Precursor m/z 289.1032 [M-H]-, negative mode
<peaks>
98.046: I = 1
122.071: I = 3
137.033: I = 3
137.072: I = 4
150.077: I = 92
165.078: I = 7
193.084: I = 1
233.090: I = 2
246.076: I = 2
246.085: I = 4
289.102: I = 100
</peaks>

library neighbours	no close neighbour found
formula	C10H13F3N6O
fragments	150.077 C6H8N5-; 137.072 C7H9N2O-
smiles	CC1=C(C(=O)NCCC(F)(F)F)Cn2nnnc2N1C
instrument	Bruker timsTOF Pro 2
collision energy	20 eV
ccs	180.1
